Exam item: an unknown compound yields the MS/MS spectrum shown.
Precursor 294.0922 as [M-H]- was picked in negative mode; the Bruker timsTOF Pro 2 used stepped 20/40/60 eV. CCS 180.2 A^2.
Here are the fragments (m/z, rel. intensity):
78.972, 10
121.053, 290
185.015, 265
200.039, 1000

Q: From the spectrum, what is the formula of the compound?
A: C13H17N3O3S
Q: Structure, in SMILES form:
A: COc1ccc(S(=O)(=O)NC(C)c2cc[nH]n2)c(C)c1
Q: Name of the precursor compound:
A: 4-methoxy-2-methyl-N-[1-(1H-pyrazol-3-yl)ethyl]benzene-1-sulfonamide
